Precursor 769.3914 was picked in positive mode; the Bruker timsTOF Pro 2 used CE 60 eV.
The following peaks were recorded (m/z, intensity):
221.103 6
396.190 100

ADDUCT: [2M+Na]+
NEUTRAL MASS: 373.2002
FORMULA: C20H27N3O4
